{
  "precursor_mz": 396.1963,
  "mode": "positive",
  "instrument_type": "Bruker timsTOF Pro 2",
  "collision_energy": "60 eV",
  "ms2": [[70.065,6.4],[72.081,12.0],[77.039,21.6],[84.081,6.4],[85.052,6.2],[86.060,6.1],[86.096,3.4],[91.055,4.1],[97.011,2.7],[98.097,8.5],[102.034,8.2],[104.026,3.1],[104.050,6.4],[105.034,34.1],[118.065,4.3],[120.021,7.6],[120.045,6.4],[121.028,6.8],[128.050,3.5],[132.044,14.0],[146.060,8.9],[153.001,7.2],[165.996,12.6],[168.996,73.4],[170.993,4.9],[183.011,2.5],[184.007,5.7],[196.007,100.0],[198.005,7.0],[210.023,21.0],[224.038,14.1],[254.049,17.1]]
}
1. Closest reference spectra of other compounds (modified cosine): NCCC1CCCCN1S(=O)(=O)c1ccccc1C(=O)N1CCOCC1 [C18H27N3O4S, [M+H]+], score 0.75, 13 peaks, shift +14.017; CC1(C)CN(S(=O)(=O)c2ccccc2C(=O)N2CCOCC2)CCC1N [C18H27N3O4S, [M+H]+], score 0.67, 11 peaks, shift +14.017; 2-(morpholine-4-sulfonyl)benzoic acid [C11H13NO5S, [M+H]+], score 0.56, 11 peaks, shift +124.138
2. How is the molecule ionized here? [M+H]+
3. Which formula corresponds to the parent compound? C19H29N3O4S
4. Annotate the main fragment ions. 254.049 C11H12NO4S+, 224.038 C10H10NO3S+, 210.023 C9H8NO3S+, 196.007 C8H6NO3S+, 168.996 C7H5O3S+, 132.044 C8H6NO+, 105.034 C7H5O+, 77.039 C6H5+
5. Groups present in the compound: amide; tertiary amine; sulfonamide; benzene ring; morpholine
6. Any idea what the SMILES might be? CCC1CN(C)CCCN1S(=O)(=O)c1ccccc1C(=O)N1CCOCC1
